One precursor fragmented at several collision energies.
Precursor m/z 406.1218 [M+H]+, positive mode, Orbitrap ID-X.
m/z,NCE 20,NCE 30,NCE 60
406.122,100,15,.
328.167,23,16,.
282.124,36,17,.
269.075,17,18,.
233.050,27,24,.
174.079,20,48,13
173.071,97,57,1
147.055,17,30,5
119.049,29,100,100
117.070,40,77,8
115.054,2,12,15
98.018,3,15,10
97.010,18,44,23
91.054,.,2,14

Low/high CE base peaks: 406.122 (C22H20N3O3S+) / 119.049 (C8H7O+).
- Empirical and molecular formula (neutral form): C22H19N3O3S
- Any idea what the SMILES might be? Cc1ccccc1-c1nnc(COc2ccc(NC(=O)Cc3cccs3)cc2)o1
- What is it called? N-(4-{[5-(2-METHYLPHENYL)-1,3,4-OXADIAZOL-2-YL]METHOXY}PHENYL)-2-(THIOPHEN-2-YL)ACETAMIDE
